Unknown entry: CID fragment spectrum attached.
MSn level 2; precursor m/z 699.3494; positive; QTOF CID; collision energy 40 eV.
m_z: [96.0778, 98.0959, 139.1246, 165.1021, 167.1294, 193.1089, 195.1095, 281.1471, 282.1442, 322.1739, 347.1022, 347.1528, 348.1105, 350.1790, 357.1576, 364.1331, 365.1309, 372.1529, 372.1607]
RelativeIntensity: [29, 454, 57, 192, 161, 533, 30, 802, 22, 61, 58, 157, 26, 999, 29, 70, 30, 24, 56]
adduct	[2M+H]+
formula	C17H21F2N5O
groups	urea, benzene ring, piperidine, aryl fluoride
smiles	O=C(NCCc1ccc(F)c(F)c1)N1CCC(Cn2ccnn2)CC1
